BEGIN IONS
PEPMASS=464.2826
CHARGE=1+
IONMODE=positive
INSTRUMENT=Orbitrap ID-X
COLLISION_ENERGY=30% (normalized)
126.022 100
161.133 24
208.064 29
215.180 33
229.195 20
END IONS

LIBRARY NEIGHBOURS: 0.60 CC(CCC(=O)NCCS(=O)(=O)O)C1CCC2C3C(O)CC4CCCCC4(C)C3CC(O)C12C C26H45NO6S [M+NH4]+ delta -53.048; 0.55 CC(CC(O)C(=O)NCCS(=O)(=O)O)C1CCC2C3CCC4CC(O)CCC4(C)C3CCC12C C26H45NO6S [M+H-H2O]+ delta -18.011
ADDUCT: [M+H-2H2O]+
NEUTRAL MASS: 499.2968
FORMULA: C26H45NO6S
FRAGMENTS: 229.195 C17H25+; 215.180 C16H23+; 208.064 C7H14NO4S+; 161.133 C12H17+; 126.022 C2H8NO3S+
NP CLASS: Terpenoids > Steroids > Cholane steroids
NAME: Taurodeoxycholic acid
SMILES: C(CS(=O)(=O)O)NC(=O)CCC(C)C1CCC2C3CCC4CC(O)CCC4(C)C3CC(O)C12C
MAIN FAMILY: Hominidae
